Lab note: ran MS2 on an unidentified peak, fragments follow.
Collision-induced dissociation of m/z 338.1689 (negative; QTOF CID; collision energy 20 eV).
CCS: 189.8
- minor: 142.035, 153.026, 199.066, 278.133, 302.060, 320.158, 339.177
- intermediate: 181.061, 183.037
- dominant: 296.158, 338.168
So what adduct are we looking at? [M-H]-
What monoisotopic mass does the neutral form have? 339.1758
What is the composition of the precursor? C17H22F2N3O2-
Fragment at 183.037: C8H5F2N2O-
Which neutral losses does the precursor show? C2H2O (ketene) to 296.158
Top-ranked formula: C17H23F2N3O2
Structure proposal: CC(=O)Nc1cc(F)c(F)cc1NCC(=O)NC1CCC(C)CC1
